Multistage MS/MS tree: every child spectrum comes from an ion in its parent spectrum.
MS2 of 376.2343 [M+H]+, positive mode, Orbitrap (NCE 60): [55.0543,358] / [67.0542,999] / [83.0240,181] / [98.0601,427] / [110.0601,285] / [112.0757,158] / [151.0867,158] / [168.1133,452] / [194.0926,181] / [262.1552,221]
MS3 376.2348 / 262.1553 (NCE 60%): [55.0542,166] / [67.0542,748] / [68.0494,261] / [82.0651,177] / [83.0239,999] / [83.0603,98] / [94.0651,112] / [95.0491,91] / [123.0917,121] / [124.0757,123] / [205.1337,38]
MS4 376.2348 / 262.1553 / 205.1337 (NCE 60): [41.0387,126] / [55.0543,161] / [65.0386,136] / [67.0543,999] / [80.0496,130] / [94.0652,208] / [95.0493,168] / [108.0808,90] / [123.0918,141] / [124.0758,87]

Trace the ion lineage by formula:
C19H30N5O3+, minus C5H10N2O gives C14H20N3O2+, minus C2H3NO gives C12H17N2O+
Predicted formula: C19H29N5O3
What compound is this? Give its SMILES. Cc1noc(C2CCN(C(=O)C3CCN(C(=O)N4CCCC4)CC3)CC2)n1
